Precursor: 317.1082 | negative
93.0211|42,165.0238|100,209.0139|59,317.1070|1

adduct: [M-H]-
formula: C15H18N4O2S
fragments: 209.0139 C7H5N4O2S-, 165.0238 C6H5N4S-
groups: ester, thiazole, alkyne
smiles: C#CCC(OC(=O)c1sc(-c2nnc[nH]2)nc1C)C(C)(C)C
instrument: Bruker timsTOF Pro 2
collision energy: 40 eV
ccs: 183.9
